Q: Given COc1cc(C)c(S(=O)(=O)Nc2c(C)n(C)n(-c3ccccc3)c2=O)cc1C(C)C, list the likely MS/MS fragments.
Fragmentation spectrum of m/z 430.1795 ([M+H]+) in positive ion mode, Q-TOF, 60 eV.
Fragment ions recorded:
strong (>30%): 83.0610 [C4H7N2+]
medium (5-30%): 84.0683 [C4H8N2+] 109.0403 [C5H5N2O+] 202.0987 [C11H12N3O+]
weak (<5%): 93.0579 147.0565 147.0928 [C9H11N2+] 173.0718 [C10H9N2O+]
CCS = 201.6
